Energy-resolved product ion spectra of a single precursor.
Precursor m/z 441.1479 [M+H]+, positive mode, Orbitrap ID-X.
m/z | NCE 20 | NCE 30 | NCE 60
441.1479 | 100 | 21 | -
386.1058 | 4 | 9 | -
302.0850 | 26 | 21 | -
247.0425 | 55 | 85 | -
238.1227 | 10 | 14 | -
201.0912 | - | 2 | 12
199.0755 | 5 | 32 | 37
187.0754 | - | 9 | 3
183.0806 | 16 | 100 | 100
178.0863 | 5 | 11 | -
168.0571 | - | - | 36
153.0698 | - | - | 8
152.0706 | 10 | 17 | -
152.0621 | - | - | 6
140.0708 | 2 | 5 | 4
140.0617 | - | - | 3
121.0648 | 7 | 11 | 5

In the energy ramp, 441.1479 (C23H25N2O5S+) starts as the base peak and 183.0806 (C13H11O+) ends as it.
- MS2 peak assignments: 302.0850 C16H16NO3S+; 247.0425 C13H11O3S+; 183.0806 C13H11O+; 178.0863 C10H12NO2+; 168.0571 C12H8O+; 152.0706 C8H10NO2+
- Formula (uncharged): C23H24N2O5S
- Structure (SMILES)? c1cc(-c2ccc(OC)cc2)ccc1S(=O)(=O)N1CC(Oc2cc(C)n(C)c(=O)c2)C1
